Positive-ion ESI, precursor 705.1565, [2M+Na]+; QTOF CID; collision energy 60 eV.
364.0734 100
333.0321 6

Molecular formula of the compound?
C17H15N3O3S
